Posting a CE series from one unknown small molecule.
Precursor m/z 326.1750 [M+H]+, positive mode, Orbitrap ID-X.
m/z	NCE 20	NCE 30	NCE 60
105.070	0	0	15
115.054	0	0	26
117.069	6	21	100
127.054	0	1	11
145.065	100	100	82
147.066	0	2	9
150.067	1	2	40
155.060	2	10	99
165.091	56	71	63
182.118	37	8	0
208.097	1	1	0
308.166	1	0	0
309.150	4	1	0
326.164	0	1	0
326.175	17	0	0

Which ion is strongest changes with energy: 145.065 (C10H9O+) at the low end, 117.069 (C9H9+) at the high end.
What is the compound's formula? C20H23NO3
SMILES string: c1(OC)ccc(CCNC(=O)C2CC2c2ccccc2)cc1OC
